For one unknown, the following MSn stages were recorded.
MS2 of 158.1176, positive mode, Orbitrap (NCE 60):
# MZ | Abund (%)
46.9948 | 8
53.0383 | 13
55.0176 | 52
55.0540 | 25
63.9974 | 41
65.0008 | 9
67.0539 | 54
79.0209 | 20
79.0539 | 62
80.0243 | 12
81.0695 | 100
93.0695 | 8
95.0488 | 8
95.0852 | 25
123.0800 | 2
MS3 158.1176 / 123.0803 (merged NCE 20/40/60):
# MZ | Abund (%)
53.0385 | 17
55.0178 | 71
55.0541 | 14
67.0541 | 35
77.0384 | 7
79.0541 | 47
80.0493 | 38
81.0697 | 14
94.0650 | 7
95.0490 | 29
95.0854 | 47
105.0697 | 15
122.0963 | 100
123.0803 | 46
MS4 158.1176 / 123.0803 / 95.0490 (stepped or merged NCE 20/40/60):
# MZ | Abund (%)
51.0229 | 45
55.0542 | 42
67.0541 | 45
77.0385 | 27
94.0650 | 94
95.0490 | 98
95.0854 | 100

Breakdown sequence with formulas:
C8H16NO2+, minus H5NO gives C8H11O+, minus C2H4 gives C6H7O+
Adduct: [M+H]+
Formula: C8H15NO2
Smiles: NCC1(CC(=O)O)CCCC1
Name: Gababutin
